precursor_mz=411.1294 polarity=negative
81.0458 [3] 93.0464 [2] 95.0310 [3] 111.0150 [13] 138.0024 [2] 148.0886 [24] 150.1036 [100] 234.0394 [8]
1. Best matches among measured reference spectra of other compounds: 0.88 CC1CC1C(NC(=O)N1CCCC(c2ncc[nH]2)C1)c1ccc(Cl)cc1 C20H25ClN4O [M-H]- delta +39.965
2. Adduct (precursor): [M-H]-
3. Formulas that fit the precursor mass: C21H21FN4O2S (-0.6 ppm), C12H21F5N4O6 (-3.5 ppm), C13H26Cl2N8OS (+9.6 ppm); 190 CHNOPSFCl formulas within 10 ppm
4. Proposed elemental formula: C21H21FN4O2S
5. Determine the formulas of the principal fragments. 234.0394 C12H9FNOS-; 150.1036 C8H12N3-; 95.0310 C6H4F-; 81.0458 C4H5N2-
6. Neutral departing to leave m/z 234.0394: C9H11N3O
7. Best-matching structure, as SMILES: Cc1cc(NC(=O)c2cccc(F)c2)sc1C(=O)N1CCCC(c2ncc[nH]2)C1
8. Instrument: Bruker timsTOF Pro 2
9. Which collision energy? 60 eV
10. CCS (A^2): 197.3
